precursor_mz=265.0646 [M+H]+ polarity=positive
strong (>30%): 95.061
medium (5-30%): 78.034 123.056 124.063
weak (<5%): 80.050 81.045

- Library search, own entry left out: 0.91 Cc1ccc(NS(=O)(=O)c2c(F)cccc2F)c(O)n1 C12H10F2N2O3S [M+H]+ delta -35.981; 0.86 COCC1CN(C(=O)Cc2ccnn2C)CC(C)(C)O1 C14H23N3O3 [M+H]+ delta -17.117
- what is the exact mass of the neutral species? 264.0569
- Candidate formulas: C12H12N2O3S (+1.7 ppm), C11H17ClO3S (-5.2 ppm), C9H11ClF2N4O (-6.1 ppm); 39 CHNOPSFCl formulas within 10 ppm
- Formula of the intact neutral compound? C12H12N2O3S
- State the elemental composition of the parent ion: C12H13N2O3S+
- Fragment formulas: 124.063 C6H8N2O+, 123.056 C6H7N2O+, 95.061 C5H7N2+, 78.034 C5H4N+
- Compound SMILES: Cc1ccc(NS(=O)(=O)c2ccccc2)c(O)n1
- Instrument: Bruker timsTOF Pro 2
- Collision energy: 60 eV
- Collision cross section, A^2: 153.9
